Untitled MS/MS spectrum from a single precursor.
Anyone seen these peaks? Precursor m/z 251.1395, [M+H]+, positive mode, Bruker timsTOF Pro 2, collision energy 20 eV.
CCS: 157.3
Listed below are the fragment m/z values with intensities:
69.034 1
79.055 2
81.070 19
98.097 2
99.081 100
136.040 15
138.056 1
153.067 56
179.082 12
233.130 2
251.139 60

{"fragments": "179.082 C9H11N2O2+; 153.067 C7H9N2O2+; 136.040 C7H6NO2+; 99.081 C6H11O+; 81.070 C6H9+", "formula": "C13H18N2O3", "groups": "amide", "smiles": "CC(NC(=O)c1cc(C2CC2)on1)C1CCCO1"}
